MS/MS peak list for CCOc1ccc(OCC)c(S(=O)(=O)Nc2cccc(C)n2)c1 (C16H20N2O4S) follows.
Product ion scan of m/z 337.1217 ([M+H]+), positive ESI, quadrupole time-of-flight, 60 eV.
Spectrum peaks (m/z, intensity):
77.0388 385 C6H5+
79.0543 341
80.0496 999 C5H6N+
81.0338 482
81.0574 825
81.0699 288
91.0544 779 C7H7+
94.0415 296
108.0687 830 C6H8N2+
109.0286 394
110.0365 395
